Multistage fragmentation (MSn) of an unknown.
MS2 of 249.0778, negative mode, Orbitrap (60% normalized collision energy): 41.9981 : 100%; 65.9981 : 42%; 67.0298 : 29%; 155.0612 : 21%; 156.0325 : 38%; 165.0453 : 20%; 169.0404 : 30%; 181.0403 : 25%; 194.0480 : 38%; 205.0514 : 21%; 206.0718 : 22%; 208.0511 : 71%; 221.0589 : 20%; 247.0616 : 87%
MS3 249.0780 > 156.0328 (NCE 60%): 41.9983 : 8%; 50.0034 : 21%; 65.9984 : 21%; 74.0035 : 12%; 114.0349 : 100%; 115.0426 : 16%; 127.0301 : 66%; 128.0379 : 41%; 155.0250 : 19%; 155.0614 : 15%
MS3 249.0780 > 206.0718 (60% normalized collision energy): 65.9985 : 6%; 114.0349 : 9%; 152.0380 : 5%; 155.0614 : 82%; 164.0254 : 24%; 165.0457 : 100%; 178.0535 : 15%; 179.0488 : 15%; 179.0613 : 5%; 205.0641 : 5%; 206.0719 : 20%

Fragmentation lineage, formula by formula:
C14H9N4O- -(CHNO)-> C13H8N3-
Precursor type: [M-H]-
Which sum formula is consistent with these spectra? C14H10N4O
Compound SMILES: Cc1[nH]c(=O)c(C#N)cc1-c1ccc2nccn2c1
Give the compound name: Olprinone
